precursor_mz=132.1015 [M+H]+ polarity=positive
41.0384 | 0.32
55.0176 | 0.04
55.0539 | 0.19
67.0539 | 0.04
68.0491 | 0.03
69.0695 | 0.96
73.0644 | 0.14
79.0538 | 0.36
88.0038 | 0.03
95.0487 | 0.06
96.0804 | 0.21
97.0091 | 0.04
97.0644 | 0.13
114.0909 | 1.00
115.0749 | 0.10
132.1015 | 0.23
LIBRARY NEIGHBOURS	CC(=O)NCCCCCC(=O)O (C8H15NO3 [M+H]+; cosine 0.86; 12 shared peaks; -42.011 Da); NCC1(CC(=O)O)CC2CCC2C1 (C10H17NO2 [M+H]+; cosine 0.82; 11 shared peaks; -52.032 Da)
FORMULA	C6H13NO2
FRAGMENTS	114.0909 C6H12NO+, 97.0644 C6H9O+, 96.0804 C6H10N+, 79.0538 C6H7+, 73.0644 C4H9O+, 69.0695 C5H9+, 55.0539 C4H7+, 41.0384 C3H5+
CLASS	Fatty Acyls / Fatty acids and conjugates
GROUPS	carboxylic acid; primary amine
NAME	6-aminohexanoic acid
SMILES	NCCCCCC(=O)O
MAIN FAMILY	Brassicaceae
INSTRUMENT	Orbitrap ID-X
COLLISION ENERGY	merged NCE 20/30/60
